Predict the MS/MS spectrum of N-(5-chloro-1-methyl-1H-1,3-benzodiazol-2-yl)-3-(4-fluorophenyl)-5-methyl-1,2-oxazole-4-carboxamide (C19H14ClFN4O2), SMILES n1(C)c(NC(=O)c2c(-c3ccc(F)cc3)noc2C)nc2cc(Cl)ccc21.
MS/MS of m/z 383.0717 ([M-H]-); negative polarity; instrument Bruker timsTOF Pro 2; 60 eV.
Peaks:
INTENSE	165.0108 82.0305
MODERATE	180.0331 [C8H7ClN3-] 133.0339 [C8H4FN-] 134.0415 [C8H5FN-] 176.0031 121.0459 203.9966 247.0134
FAINT	297.0326 95.0304 [C6H4F-] 65.9991
